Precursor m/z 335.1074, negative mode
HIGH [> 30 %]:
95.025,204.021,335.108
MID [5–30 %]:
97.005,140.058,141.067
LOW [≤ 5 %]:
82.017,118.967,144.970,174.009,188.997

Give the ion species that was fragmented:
[M-H]-
Possible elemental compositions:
C16H20N2O4S (+0.9 ppm), C10H23Cl2FN4O3 (+4.6 ppm), C14H23ClFN2O2P (-6.8 ppm); 76 CHNOPSFCl formulas within 10 ppm
Give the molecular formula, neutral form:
C16H20N2O4S
Contained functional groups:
sulfone, methoxy, benzene ring
Deduced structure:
COCCc1noc(CS(=O)(=O)C2CCCc3ccccc32)n1
Molecule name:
3-(2-methoxyethyl)-5-[(1,2,3,4-tetrahydronaphthalene-1-sulfonyl)methyl]-1,2,4-oxadiazole
MS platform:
Bruker timsTOF Pro 2
Energy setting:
20/40/60 eV combined
CCS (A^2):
179.9
